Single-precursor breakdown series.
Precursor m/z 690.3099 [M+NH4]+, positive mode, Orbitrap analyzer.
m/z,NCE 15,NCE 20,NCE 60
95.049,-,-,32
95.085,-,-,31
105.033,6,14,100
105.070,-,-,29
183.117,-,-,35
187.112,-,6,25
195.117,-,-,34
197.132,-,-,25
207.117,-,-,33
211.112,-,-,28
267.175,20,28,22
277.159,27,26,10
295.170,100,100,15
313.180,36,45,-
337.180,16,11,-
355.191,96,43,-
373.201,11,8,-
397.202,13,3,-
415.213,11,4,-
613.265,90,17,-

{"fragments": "613.265 C33H41O11+; 415.213 C24H31O6+; 397.202 C24H29O5+; 187.112 C13H15O+; 105.070 C8H9+; 105.033 C7H5O+; 95.085 C7H11+; 95.049 C6H7O+", "formula": "C35H44O13", "class": "Prenol lipids / Diterpenoids", "np_class": "Terpenoids / Diterpenoids / Segetane diterpenoids", "smiles": "CC(=O)OC1C2(O)CC(C)C(OC(=O)c3ccccc3)C2C(OC(=O)CO)C2(OC(C)=O)CC3C(=O)C(C)(C)CC3C1(C)C2OC(C)=O", "reported_from": "Euphorbia paralias"}
